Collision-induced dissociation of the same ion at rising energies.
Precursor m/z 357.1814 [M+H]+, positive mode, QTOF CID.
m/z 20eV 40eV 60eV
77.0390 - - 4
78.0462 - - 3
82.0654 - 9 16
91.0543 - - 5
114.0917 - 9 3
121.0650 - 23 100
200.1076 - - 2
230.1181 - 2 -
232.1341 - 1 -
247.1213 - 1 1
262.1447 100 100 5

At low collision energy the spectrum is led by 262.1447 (C15H20NO3+); at high energy, 121.0650 (C8H9O+) takes over.
1. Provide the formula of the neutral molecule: C20H24N2O4
2. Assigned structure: C1(COc2cccnc2)CC(OC)CN1C(=O)Cc1ccc(OC)cc1
